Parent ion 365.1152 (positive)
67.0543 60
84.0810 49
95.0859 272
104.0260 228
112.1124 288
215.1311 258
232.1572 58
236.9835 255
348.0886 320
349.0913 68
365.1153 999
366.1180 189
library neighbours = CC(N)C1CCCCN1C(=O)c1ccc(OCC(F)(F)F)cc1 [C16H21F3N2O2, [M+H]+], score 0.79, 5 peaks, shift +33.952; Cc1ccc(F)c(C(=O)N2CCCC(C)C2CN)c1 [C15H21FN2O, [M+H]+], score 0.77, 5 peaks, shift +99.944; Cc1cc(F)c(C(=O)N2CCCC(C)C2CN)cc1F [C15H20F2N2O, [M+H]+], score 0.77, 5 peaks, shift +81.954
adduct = [M+H]+
formula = C15H19F3N2O3S
fragments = 348.0886 C15H17F3NO3S+, 236.9835 C8H4F3O3S+, 112.1124 C7H14N+, 104.0260 C7H4O+, 95.0859 C7H11+
diagnostic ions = 84.0810 = tetrahydropyridinium (piperidine type)
smiles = CC(N)C1CCCCN1C(=O)c1ccc(S(=O)(=O)C(F)(F)F)cc1
instrument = Bruker timsTOF Pro 2
collision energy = 20/40/60 eV combined
ccs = 187.2
